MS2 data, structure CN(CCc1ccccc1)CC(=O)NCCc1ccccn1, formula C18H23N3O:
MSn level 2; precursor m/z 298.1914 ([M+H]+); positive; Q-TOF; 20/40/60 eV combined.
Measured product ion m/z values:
77.040   9, 79.055   9, 103.055   9, 105.071   100, 148.113   80, 193.134   2, 298.192   34.
